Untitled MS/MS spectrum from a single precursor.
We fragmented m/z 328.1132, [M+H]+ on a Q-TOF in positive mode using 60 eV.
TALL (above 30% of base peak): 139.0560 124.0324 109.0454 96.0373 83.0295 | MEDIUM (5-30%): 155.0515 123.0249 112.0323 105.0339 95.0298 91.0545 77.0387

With [M+H]+ as the ion type, we get M = 328.1132 - 1.0073 = 327.1059.
Searched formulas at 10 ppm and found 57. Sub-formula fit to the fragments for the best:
C14H16ClF2N5 -0.9 ppm, 100%
C14H18FN3O3S +1.9 ppm, 100%
C9H13F4N7O2 -2.3 ppm, 100%
C12H20F3N3S2 +2.6 ppm, 100%
The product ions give C14H18FN3O3S and C14H16ClF2N5 the same support; formula: C14H18FN3O3S (+1.9 ppm, RDBE 7).
Breaking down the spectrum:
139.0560 C8H8FO+, loss of C6H11N3O2S
109.0454 C7H6F+, loss of C7H13N3O3S; fluorobenzyl
96.0373 C6H5F+, loss of C8H14N3O3S
91.0545 C7H7+, loss of C7H12FN3O3S
77.0387 C6H5+, loss of C8H14FN3O3S; phenyl
Fragment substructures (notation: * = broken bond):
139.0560 *c1ccc(OC)c(F)c1C
109.0454 *c1ccc(*)c(F)c1C
Structure: COc1ccc(S(=O)(=O)N(C)CCn2cccn2)c(C)c1F (C14H18FN3O3S).
